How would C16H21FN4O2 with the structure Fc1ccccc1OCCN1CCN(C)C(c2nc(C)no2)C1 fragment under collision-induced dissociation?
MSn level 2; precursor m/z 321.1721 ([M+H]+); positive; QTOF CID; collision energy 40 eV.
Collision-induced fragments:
#m/z  relative abundance [%]  ion
70.067  8  C4H8N+
82.066  5  C5H8N+
83.062  3  C4H7N2+
83.074  3  C5H9N+
97.077  12  C5H9N2+
98.085  59  C5H10N2+
109.046  2  C7H6F+
111.092  5  C6H11N2+
125.041  3  C7H6FO+
126.116  3  C7H14N2+
139.056  22  C8H8FO+
194.098  100  C11H13FNO+
222.117  12  C12H15FN2O+
237.141  31  C13H18FN2O+
CCS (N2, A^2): 176.5
